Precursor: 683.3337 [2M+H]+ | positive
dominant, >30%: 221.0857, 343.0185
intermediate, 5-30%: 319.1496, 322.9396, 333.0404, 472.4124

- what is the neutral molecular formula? C20H23NO4
- Write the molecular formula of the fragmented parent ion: C40H47N2O8+
- SMILES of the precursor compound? CC(C(=O)N1CCC(Cc2occc2C(=O)O)CC1)c1ccccc1
- Which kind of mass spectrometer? Bruker timsTOF Pro 2
- Collision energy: 20/40/60 eV combined
- CCS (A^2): 236.5
